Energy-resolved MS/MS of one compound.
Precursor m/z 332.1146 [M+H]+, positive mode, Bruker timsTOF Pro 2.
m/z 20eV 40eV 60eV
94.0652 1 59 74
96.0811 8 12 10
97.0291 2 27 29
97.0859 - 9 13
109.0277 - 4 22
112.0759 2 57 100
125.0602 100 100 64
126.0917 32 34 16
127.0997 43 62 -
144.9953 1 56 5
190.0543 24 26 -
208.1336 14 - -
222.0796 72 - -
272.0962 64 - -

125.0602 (C7H9O2+) dominates at low energy and 112.0759 (C6H10NO+) at high energy.
Formula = C14H21NO6S
Smiles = COCC1(C(=O)OC)CCCCN1S(=O)(=O)c1ccc(C)o1
